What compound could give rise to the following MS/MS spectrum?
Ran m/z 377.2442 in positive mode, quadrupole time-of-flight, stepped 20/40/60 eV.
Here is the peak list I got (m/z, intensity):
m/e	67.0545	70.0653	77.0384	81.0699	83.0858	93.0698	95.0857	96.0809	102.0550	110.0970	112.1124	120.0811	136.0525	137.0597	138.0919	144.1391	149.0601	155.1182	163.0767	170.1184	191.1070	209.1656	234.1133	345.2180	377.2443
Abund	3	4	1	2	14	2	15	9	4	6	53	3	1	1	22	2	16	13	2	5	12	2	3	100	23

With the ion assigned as [M+H]+, the free molecule has mass 377.2442 - 1.0073 = 376.2369.
Mass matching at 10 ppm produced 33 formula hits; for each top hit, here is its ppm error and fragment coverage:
C14H32N8O2S +0.1 ppm, 90%
C21H32N2O4 +1.9 ppm, 98%
C16H33ClN6O2 +4.2 ppm, 88%
The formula C21H32N2O4 best accounts for the observed fragments, at +1.9 ppm and RDBE 7.
My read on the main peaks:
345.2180 C20H29N2O3+, loss of methanol (CH4O)
149.0601 C9H9O2+, loss of C12H24N2O2
138.0919 C8H12NO+, loss of C13H21NO3
112.1124 C7H14N+, loss of C14H19NO4
95.0857 C7H11+, loss of C14H22N2O4
Interpreted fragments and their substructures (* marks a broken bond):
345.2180 *C1(C)CCCN(C(=O)NCC(C)(C)c2ccc3c(c2)OCCO3)CC1
138.0919 *C(=O)N1CCCC(*)(C)CC1
112.1124 *N1CCCC(*)(C)CC1
The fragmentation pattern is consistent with COC1(C)CCCN(C(=O)NCC(C)(C)c2ccc3c(c2)OCCO3)CC1, formula C21H32N2O4.
